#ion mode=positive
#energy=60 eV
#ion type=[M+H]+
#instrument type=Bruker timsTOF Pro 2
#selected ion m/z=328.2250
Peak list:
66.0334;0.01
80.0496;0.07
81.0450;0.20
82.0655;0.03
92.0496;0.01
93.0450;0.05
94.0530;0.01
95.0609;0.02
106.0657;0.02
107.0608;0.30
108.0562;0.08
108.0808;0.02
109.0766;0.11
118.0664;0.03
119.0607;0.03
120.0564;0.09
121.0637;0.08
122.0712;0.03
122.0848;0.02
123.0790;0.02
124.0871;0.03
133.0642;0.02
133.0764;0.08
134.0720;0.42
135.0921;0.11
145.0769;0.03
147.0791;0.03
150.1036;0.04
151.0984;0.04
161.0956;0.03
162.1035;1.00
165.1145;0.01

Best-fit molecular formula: C17H25N7
Inferred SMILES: CCc1nc2n(n1)CC(NCc1cnc(N3CCCC3)nc1)CC2
Name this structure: 2-ethyl-N-{[2-(pyrrolidin-1-yl)pyrimidin-5-yl]methyl}-5H,6H,7H,8H-[1,2,4]triazolo[1,5-a]pyridin-6-amine
